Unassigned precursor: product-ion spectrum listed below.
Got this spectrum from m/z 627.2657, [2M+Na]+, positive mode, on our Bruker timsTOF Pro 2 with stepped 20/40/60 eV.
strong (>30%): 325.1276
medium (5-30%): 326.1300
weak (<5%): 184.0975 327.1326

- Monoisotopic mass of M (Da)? 302.1379
- What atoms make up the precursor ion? C30H36N8NaO6+
- Product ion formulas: 325.1276 C15H18N4NaO3+
- What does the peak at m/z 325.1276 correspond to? C15H18N4NaO3+
- Deduce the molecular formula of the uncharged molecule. C15H18N4O3
- Note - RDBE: 9
- What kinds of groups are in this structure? amide; pyridine; morpholine
- Structure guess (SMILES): CC1COCCN1C(=O)CCc1nc(-c2ccccn2)no1
